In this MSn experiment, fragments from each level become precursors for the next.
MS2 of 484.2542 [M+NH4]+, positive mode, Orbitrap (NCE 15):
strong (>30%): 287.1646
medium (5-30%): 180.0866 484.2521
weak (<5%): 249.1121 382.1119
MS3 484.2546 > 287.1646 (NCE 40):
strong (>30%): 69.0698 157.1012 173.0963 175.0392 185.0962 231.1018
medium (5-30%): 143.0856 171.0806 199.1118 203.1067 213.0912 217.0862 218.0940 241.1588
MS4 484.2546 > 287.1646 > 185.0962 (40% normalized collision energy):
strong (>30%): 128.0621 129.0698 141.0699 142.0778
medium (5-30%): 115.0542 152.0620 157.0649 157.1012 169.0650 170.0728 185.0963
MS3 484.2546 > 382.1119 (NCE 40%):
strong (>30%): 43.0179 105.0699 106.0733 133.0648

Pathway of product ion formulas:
C24H38NO9+ -(C6H15NO6)-> C18H23O3+ -(C5H10O2)-> C13H13O+
Q: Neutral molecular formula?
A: C24H34O9
Q: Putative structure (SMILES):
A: CC(C)=CCc1cc(OC2OC(CO)C(O)C(O)C2O)cc(CC=C(C)C)c1C(O)C(=O)O
